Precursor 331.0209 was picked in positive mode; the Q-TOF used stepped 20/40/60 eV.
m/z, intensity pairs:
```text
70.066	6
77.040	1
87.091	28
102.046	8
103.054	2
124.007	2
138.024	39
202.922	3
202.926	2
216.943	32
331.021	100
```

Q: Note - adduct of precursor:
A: [M+H]+
Q: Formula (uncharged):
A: C13H16BrClN2O
Q: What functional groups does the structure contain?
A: amide, primary amine, benzene ring, pyrrolidine, aryl chloride, aryl bromide
Q: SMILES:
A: NC1CCN(C(=O)CCc2cc(Cl)ccc2Br)C1
Q: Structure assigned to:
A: 1-[(3R)-3-aminopyrrolidin-1-yl]-3-(2-bromo-5-chlorophenyl)propan-1-one
